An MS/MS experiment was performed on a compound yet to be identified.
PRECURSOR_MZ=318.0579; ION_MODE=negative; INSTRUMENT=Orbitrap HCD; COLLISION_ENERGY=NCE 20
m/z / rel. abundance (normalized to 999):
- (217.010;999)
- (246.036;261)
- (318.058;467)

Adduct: [M-H]-
Formula: C13H18ClNO4S
Groups: carboxylic acid, sulfonamide, benzene ring, aryl chloride
Smiles: c1(C(C)C)ccc(Cl)c(S(=O)(=O)N(C)C(C)C(=O)O)c1
